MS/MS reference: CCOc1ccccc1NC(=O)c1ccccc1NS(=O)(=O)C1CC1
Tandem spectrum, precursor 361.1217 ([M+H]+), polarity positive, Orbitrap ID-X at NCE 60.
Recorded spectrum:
intense (>30%)	109.0521 [C6H7NO+] / 110.0599 [C6H8NO+] / 120.0443 [C7H6NO+] / 132.0444 [C8H6NO+] / 132.0807 / 165.9959 [C7H4NO2S+]
moderate (5-30%)	110.0058 [C5H4NS+] / 115.0541 / 117.0572 [C8H7N+] / 130.0651 [C9H8N+] / 138.0914 [C8H12NO+] / 160.0759
